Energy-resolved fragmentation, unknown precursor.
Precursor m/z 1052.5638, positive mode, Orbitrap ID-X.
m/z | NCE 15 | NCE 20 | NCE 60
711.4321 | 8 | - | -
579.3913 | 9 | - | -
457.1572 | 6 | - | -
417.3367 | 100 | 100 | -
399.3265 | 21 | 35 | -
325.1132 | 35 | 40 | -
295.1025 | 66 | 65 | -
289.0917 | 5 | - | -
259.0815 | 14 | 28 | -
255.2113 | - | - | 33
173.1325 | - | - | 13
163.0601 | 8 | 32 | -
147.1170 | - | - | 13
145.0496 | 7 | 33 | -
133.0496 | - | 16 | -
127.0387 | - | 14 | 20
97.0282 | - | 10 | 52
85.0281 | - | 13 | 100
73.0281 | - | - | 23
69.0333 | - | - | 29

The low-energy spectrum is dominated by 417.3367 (C27H45O3+), the high-energy spectrum by 85.0281 (C4H5O2+).
1. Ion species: [M+NH4]+
2. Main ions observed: 417.3367 C27H45O3+, 399.3265 C27H43O2+, 255.2113 C19H27+, 173.1325 C13H17+, 163.0601 C6H11O5+, 147.1170 C11H15+, 145.0496 C6H9O4+, 133.0496 C5H9O4+
3. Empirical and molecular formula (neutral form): C50H82O22
4. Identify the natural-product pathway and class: Terpenoids > Steroids
5. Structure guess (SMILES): CC1CCC2(OC1)OC1CC3C4CCC5CC(OC6OC(CO)C(OC7OC(COC8OCC(O)C(O)C8O)C(OC8OC(CO)C(O)C(O)C8O)C(O)C7O)C(O)C6O)CCC5(C)C4CCC3(C)C1C2C
6. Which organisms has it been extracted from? Asparagus filicinus
